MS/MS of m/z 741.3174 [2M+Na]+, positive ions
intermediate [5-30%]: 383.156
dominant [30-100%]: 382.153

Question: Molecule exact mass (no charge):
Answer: 359.1634
Question: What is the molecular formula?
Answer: C22H21N3O2
Question: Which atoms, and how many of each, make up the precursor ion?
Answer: C44H42N6NaO4+
Question: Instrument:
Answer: Bruker timsTOF Pro 2
Question: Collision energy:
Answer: 20 eV
Question: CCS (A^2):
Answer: 267.7
